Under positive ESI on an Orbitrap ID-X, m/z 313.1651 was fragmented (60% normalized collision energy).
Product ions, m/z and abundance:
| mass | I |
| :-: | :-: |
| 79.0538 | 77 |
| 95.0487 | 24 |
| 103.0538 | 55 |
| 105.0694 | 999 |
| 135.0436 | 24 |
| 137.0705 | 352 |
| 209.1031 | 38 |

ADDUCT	[M+H]+
FORMULA	C17H20N4O2
GROUPS	amide, aniline nitrogen, benzene ring, morpholine, pyrimidine
SMILES	CC(NC(=O)c1cc(N2CCOCC2)ncn1)c1ccccc1
